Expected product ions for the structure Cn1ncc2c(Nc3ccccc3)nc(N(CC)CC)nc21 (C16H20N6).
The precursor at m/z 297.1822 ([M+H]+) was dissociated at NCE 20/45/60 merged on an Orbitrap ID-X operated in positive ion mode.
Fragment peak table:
{"productMz": [148.0616,199.0976,224.0929,239.1037,241.1194,253.1193,269.1507,297.1821], "int": [0.07,0.07,0.20,0.16,0.17,0.12,0.39,1.00], "annotation": ["C6H6N5+","","C12H10N5+","C12H11N6+","C12H13N6+","C13H13N6+","C14H17N6+","C16H21N6+"]}
